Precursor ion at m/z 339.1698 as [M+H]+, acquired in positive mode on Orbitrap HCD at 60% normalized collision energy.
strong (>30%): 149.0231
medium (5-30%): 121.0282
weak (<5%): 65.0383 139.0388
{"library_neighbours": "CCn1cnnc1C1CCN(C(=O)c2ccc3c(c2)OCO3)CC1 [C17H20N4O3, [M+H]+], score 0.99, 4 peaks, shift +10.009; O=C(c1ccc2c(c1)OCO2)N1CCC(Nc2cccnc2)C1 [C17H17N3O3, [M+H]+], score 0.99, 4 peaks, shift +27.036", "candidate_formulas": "C18H24F2N2S (-0.9 ppm), C20H22N2O3 (-1.5 ppm), C13H19FN8O2 (+3.0 ppm), C20H25ClF2 (+3.7 ppm), C14H27ClN2O5 (+4.9 ppm); 24 CHNOPSFCl formulas within 5 ppm", "formula": "C20H22N2O3", "precursor_ion": "C20H23N2O3+", "fragments": "149.0231 C8H5O3+; 121.0282 C7H5O2+; 65.0383 C5H5+", "smiles": "Cc1cccc(C)c1N1CCN(C(=O)c2ccc3c(c2)OCO3)CC1"}
